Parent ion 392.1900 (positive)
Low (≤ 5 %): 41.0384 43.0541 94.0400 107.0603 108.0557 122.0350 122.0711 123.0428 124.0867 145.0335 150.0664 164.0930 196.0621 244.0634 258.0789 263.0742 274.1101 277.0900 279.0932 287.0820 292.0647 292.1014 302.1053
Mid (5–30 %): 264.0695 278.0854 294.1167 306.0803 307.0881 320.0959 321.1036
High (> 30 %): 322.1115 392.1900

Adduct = [M+H]+
Candidate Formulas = C19H23F2N5O2 (+1.9 ppm), C11H30FN7O3S2 (-2.1 ppm), C17H29NO9 (-3.9 ppm), C14H24ClF2N9 (+4.1 ppm), C16H30ClN5O2S (+4.7 ppm); 38 CHNOPSFCl formulas within 5 ppm
Formula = C19H23F2N5O2
Precursor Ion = C19H24F2N5O2+
Class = Pteridines and derivatives
Name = BI-D1870
Smiles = CC(C)CCN1c2nc(Nc3cc(F)c(O)c(F)c3)ncc2N(C)C(=O)C1C
Instrument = Orbitrap ID-X, MSn scans merged into one pseudo-MS2
Collision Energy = merged NCE 20/40/60
